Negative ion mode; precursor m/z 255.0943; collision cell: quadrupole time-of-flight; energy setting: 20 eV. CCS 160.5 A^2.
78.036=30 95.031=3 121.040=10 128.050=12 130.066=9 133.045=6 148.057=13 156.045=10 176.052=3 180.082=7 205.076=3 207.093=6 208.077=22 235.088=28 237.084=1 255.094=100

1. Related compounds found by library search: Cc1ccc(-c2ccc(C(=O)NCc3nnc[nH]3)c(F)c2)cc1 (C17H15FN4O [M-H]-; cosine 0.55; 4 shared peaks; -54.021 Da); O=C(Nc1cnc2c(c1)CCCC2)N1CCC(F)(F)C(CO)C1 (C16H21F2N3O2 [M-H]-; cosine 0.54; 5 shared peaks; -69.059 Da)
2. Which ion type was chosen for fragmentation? [M-H]-
3. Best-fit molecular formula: C15H13FN2O
4. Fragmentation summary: 235.088 C15H11N2O-, 208.077 C14H10NO-, 156.045 C10H6NO-, 148.057 C9H7FN-, 128.050 C9H6N-
5. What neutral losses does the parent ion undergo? FH (hydrogen fluoride) to 235.088
6. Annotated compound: N-[2-(2-fluorophenyl)cyclopropyl]pyridine-4-carboxamide
7. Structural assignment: c1cc(C(=O)NC2CC2c2ccccc2F)ccn1
